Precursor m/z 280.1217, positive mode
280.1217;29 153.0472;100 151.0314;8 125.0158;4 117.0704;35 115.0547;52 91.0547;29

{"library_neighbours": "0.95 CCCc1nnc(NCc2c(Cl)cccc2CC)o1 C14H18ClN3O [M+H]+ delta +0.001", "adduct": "[M+H]+", "formula": "C14H18ClN3O", "precursor_ion": "C14H19ClN3O+", "fragments": "153.0472 C9H10Cl+, 151.0314 C9H8Cl+, 117.0704 C9H9+, 115.0547 C9H7+, 91.0547 C7H7+", "smiles": "C(Nc1nnc(C(C)C)o1)c1c(Cl)cccc1CC", "instrument": "Bruker timsTOF Pro 2", "collision_energy": "20/40/60 eV combined", "ccs": "164.0"}
